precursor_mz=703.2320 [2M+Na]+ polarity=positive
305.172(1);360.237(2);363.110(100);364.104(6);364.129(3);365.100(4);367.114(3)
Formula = C14H20N4O4S
Instrument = Bruker timsTOF Pro 2
Collision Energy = 60 eV
Ccs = 249.1
